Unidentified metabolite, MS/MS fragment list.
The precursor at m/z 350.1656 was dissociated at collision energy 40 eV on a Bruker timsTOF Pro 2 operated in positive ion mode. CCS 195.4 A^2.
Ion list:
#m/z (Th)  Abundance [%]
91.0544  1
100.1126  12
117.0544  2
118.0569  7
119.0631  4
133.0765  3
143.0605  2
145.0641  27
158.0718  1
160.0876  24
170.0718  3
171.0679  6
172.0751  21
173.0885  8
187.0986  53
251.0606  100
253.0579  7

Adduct [M+H]+ -> M = 350.1656 - 1.0073 = 349.1583 Da
Taking C16H23N5O2S from the 50 candidates at 10 ppm (+3.1 ppm error, RDBE 8).
Fragments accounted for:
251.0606 C10H11N4O2S+, loss of C6H13N
187.0986 C10H11N4+, loss of C6H13NO2S
171.0679 C9H7N4+, loss of C7H17NO2S
170.0718 C10H8N3+, loss of C6H16N2O2S
160.0876 C9H10N3+, loss of C7H14N2O2S
119.0631 C4H11N2S+, loss of C12H13N3O2
118.0569 C4H10N2S+, loss of C12H14N3O2
100.1126 C6H14N+, loss of C10H10N4O2S
Each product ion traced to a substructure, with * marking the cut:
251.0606 *S(=O)(=O)NC(C)c1ccc(-n2cncn2)cc1
187.0986 *NC(C)c1ccc(-n2cncn2)cc1
171.0679 *NC(*)c1ccc(-n2cncn2)cc1
170.0718 *C(C)c1ccc(-n2cncn2)cc1
On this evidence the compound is N-{1-[4-(1H-1,2,4-triazol-1-yl)phenyl]ethyl}azepane-1-sulfonamide (C16H23N5O2S), SMILES CC(NS(=O)(=O)N1CCCCCC1)c1ccc(-n2cncn2)cc1.
